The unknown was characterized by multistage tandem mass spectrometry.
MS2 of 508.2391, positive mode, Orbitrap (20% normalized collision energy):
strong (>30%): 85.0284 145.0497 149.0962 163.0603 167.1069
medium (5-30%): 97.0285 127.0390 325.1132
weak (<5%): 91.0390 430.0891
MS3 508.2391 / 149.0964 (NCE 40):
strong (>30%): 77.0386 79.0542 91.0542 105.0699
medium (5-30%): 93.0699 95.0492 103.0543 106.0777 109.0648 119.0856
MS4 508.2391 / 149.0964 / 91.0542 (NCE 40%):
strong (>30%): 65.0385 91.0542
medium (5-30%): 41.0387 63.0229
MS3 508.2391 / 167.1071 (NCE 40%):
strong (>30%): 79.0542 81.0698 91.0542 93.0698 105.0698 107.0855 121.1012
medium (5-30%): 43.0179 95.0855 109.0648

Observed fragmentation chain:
C22H38NO12+, minus C12H25NO11 gives C10H13O+, minus C3H6O gives C7H7+
C22H38NO12+, minus C12H23NO10 gives C10H15O2+
So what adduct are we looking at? [M+NH4]+
Formula: C22H34O12
Deduced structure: CC1=C(C(=O)OC2OC(COC3OC(CO)C(O)C(O)C3O)C(O)C(O)C2O)C(C)(C)CC=C1
Best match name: jasminoside R
Known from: Gardenia jasminoides
